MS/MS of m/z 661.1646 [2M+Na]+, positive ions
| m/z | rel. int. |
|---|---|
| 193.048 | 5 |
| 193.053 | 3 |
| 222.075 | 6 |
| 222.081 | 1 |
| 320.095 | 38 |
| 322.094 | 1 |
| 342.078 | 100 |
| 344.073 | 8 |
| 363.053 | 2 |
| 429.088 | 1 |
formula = C16H17NO4S
fragments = 342.078 C16H17NNaO4S+
smiles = COc1cc(C(=O)NCc2sccc2C)cc2c1OCCO2
instrument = Bruker timsTOF Pro 2
collision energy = 20 eV
ccs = 240.0
